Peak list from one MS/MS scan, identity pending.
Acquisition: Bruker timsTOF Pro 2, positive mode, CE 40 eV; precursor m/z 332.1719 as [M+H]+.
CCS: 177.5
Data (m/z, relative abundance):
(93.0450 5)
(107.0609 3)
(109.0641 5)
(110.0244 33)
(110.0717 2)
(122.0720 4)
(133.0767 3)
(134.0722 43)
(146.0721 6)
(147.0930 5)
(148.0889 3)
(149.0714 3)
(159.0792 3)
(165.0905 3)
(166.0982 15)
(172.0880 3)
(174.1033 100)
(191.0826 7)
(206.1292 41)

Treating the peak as [M+H]+ leaves a neutral of 332.1719 - 1.0073 = 331.1646 Da.
Candidates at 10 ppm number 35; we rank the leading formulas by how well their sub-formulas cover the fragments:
C16H21N5O3 +0.6 ppm, 100%
C10H22N9O2P +3.7 ppm, 99%
C14H20F3N5O +7.9 ppm, 99%
C16H26FNO3S +8.7 ppm, 89%
Formula C16H21N5O3 matches the most product ion signal (+0.6 ppm, 9 rings plus double bonds).
Subformula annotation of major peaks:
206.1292 C11H16N3O+, loss of C5H6N2O2
191.0826 C10H11N2O2+, loss of C6H11N3O
174.1033 C10H12N3+, loss of C6H10N2O3
166.0982 C8H12N3O+, loss of C8H10N2O2
147.0930 C9H11N2+, loss of C7H11N3O3
146.0721 C8H8N3+, loss of C8H14N2O3
134.0722 C7H8N3+, loss of C9H14N2O3
110.0244 C5H4NO2+, loss of C11H18N4O
93.0450 C5H5N2+, loss of C11H17N3O3
Substructures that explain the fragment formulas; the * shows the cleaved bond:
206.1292 *CC1CC(OC)CN1c1cc(C)ncn1
174.1033 *CC1CC(*)CN1c1cc(C)ncn1
166.0982 *C(CN(*)c1cc(C)ncn1)OC
110.0244 *C(=O)c1coc(C)n1
Annotated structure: N-{[(2S,4S)-4-methoxy-1-(6-methylpyrimidin-4-yl)pyrrolidin-2-yl]methyl}-2-methyl-1,3-oxazole-4-carboxamide (C16H21N5O3), COC1CC(CNC(=O)c2coc(C)n2)N(c2cc(C)ncn2)C1
